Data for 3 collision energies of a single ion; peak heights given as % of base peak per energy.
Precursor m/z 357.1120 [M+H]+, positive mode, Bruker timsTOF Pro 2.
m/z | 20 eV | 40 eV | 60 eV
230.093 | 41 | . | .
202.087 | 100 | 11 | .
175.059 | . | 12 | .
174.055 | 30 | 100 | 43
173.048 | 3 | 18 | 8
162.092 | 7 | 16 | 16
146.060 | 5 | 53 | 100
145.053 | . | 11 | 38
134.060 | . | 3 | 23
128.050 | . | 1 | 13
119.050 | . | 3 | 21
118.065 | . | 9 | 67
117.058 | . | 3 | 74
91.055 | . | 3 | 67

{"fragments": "230.093 C12H12N3O2+; 119.050 C8H7O+; 91.055 C7H7+", "formula": "C18H17ClN4O2", "name": "N-(2-chlorophenyl)-1-(4-ethoxyphenyl)-5-methyl-1H-1,2,3-triazole-4-carboxamide", "smiles": "CCOc1ccc(-n2nnc(C(=O)Nc3ccccc3Cl)c2C)cc1"}
